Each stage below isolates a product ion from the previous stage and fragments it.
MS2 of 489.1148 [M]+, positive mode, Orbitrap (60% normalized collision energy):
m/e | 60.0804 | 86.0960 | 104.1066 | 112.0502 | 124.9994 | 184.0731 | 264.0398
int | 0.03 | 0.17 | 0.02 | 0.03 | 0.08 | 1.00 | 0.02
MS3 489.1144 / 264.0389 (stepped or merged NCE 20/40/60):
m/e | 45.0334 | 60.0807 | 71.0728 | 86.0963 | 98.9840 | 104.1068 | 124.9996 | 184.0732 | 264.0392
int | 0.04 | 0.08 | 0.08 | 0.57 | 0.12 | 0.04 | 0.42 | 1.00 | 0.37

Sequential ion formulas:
C14H27N4O11P2+, minus C9H11N3O4 gives C5H16NO7P2+
- Elemental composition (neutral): C14H27N4O11P2+
- Which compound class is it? Pyrimidine nucleotides / Pyrimidine ribonucleotides
- Structure, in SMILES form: C[N+](C)(C)CCOP(=O)(O)OP(=O)(O)OCC1OC(n2ccc(N)nc2=O)C(O)C1O
- Known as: CDP-choline
- What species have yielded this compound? Homo sapiens, Caenorhabditis elegans
